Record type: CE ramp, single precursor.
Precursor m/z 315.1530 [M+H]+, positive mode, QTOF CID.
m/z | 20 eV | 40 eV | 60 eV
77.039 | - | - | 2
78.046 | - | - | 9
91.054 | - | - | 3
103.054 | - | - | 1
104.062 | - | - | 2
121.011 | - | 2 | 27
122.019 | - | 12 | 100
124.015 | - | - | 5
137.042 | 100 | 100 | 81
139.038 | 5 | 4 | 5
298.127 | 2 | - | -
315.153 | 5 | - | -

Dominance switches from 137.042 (C8H9S+) to 122.019 (C7H6S+) across the collision energy range.
{"fragments": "137.042 C8H9S+; 122.019 C7H6S+; 121.011 C7H5S+", "formula": "C18H22N2OS", "name": "3-amino-N-methyl-N-{[4-(methylsulfanyl)phenyl]methyl}-2-phenylpropanamide", "smiles": "CSc1ccc(CN(C)C(=O)C(CN)c2ccccc2)cc1"}
